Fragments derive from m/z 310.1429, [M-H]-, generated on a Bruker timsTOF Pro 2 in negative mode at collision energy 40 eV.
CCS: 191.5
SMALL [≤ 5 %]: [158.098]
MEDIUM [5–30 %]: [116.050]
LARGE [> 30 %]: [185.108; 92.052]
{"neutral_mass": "311.1495", "formula": "C15H17N7O", "fragments": "185.108 C12H13N2-, 92.052 C6H6N-", "smiles": "C(NC(=O)c1cc(C(C)C)n(-c2ccccc2)n1)c1nnn[nH]1", "name": "1-phenyl-5-(propan-2-yl)-N-[(1H-1,2,3,4-tetrazol-5-yl)methyl]-1H-pyrazole-3-carboxamide"}
